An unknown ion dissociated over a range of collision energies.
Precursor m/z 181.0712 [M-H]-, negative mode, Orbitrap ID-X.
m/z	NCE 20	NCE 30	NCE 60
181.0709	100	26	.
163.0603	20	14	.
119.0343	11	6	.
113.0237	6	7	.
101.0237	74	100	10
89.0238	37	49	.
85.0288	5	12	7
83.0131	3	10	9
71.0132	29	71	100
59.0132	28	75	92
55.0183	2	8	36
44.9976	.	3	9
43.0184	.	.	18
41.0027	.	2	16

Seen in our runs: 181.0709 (C6H13O6-) tops the low-energy scan, 71.0132 (C3H3O2-) tops the high-energy scan.
So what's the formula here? C6H14O6. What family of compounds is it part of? Carbohydrates and carbohydrate conjugates. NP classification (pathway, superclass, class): Carbohydrates > Saccharides > Monosaccharides. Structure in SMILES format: OC(C(O)CO)C(O)C(O)CO. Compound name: Allitol.
